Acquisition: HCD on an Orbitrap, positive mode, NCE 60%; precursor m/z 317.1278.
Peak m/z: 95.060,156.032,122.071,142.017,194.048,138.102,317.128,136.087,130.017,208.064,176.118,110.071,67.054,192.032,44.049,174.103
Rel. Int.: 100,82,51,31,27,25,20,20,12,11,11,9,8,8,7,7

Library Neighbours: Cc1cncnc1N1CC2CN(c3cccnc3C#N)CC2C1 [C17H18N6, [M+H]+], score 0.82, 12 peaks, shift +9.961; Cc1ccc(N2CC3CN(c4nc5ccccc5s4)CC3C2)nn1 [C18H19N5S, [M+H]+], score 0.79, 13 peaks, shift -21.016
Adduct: [M+H]+
Neutral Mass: 316.1203
Formula: C15H17ClN6
Precursor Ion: C15H18ClN6+
Fragments: 194.048 C9H9ClN3+, 156.032 C6H7ClN3+, 142.017 C5H5ClN3+, 138.102 C7H12N3+, 136.087 C7H10N3+, 130.017 C4H5ClN3+, 122.071 C6H8N3+, 95.060 C5H7N2+
Groups: pyrrolidine, pyrimidine, aryl chloride
Smiles: Cc1ccc(N2CC3CN(c4ncc(Cl)cn4)CC3C2)nn1
